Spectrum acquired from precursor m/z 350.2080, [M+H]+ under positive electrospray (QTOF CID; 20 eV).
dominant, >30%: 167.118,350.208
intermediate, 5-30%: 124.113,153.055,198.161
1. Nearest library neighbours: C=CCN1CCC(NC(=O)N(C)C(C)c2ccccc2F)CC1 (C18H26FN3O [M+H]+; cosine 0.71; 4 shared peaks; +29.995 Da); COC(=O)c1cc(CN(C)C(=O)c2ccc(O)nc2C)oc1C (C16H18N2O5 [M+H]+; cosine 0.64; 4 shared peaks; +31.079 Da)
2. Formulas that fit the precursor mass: C11H27N9O2S (-0.3 ppm), C18H27N3O4 (+1.6 ppm), C21H26F3N (-2.9 ppm), C16H32NO5P (-3.1 ppm), C15H31N3O4S (-8.0 ppm); 29 CHNOPSFCl formulas within 10 ppm
3. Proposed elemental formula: C18H27N3O4
4. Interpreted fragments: 198.161 C10H20N3O+, 167.118 C9H15N2O+, 153.055 C8H9O3+, 124.113 C8H14N+
5. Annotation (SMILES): C=CCN1CCC(NC(=O)N(C)Cc2cc(C(=O)OC)c(C)o2)CC1
